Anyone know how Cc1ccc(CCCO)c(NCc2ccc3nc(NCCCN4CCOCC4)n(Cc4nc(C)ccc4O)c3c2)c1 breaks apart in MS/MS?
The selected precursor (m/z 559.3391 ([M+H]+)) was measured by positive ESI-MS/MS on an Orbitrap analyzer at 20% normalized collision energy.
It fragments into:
mass = 394.2844; i = 3
mass = 394.2235; i = 100; id = C22H28N5O2+
mass = 273.1696; i = 4
mass = 250.0971; i = 27; id = C15H12N3O+
